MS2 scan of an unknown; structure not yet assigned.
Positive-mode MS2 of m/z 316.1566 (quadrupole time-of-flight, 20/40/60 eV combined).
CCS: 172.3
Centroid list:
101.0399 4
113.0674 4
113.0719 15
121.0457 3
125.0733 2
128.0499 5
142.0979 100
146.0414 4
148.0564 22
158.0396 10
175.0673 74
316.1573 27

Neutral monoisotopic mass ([M+H]+): 316.1566 - 1.0073 = 315.1493 Da
Mass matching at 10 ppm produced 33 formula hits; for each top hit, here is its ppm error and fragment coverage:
C16H18FN5O -0.7 ppm, 98%
C8H22FN7O3S +1.4 ppm, 95%
C11H21N7O2S +5.0 ppm, 95%
Top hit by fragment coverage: C16H18FN5O [-0.7 ppm, RDBE 10]
Fragments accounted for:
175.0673 C10H8FN2+, loss of C6H11N3O
158.0396 C10H5FN+, loss of C6H14N4O
142.0979 C6H12N3O+, loss of C10H7FN2
128.0499 C9H6N+, loss of C7H13FN4O
113.0719 C5H9N2O+, loss of C11H10FN3
These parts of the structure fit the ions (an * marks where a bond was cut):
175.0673 *Cc1c[nH]nc1-c1ccccc1F
142.0979 *N1CC(N2CCNC2=O)C1
Output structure O=C1NCCN1C1CN(Cc2c[nH]nc2-c2ccccc2F)C1, formula C16H18FN5O.
